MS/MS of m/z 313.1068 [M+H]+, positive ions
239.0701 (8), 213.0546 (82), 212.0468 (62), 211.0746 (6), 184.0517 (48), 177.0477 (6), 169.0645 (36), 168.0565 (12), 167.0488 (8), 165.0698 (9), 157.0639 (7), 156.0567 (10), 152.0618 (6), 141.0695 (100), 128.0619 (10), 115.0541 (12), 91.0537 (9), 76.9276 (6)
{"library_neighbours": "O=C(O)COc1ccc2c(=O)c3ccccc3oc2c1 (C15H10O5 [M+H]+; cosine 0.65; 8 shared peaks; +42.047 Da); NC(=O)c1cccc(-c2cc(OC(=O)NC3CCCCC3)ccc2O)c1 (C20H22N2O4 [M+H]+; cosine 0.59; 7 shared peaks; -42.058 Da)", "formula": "C18H16O5", "smiles": "CCOC(=O)C(C)Oc1ccc2c(c1)oc(=O)c1ccccc12", "instrument": "Orbitrap ID-X", "collision_energy": "60% (normalized)"}
